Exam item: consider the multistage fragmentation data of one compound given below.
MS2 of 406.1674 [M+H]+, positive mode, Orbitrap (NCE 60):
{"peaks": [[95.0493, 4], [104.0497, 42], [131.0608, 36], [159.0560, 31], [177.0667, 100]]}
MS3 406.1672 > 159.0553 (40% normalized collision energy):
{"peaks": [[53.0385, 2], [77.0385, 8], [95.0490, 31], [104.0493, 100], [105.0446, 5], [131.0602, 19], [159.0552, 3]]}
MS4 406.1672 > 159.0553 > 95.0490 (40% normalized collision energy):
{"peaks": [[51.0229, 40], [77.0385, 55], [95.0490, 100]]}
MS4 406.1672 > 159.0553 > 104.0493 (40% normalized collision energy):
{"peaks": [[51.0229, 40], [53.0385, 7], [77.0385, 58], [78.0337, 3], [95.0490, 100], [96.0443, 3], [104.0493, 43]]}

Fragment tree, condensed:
C22H21FN5O2+ -(C13H14FN3O)-> C9H7N2O+ -(C3N2)-> C6H7O+
C22H21FN5O2+ -(C13H14FN3O)-> C9H7N2O+ -(C2HNO)-> C7H6N+
FORMULA	C22H20FN5O2
SMILES	Cc1cc(C(=O)N2CCCC(c3nc(-c4cccc(F)c4)no3)C2)c2[nH]ncc2c1
